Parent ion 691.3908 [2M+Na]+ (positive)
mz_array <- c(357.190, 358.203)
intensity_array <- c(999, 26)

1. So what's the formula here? C17H26N4O3
2. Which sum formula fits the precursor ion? C34H52N8NaO6+
3. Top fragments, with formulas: 357.190 C17H26N4NaO3+
4. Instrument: Bruker timsTOF Pro 2
5. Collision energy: 60 eV
6. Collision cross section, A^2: 262.2
